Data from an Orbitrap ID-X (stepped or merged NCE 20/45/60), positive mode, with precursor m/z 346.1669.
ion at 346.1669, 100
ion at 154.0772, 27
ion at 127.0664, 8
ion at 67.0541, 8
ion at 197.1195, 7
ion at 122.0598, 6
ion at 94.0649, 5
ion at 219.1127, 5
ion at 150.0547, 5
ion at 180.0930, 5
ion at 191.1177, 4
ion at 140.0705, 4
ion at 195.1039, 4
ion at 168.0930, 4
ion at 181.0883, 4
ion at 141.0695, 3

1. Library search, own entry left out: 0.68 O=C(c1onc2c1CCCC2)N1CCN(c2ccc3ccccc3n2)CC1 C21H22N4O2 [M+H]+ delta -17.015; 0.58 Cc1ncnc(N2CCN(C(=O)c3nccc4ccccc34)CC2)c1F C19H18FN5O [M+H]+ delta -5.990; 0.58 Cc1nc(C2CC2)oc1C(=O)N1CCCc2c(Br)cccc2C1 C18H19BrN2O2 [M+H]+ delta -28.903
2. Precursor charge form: [M+H]+
3. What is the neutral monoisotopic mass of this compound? 345.1601
4. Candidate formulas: C17H20FN5O2 (-1.4 ppm), C11H28ClN5O3S (-1.5 ppm), C10H25F2N7S2 (+4.4 ppm), C14H21F2N5O3 (-4.7 ppm); 26 CHNOPSFCl formulas within 5 ppm
5. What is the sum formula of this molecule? C17H20FN5O2
6. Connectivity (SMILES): Cc1ncnc(N2CCN(C(=O)c3onc4c3CCCC4)CC2)c1F
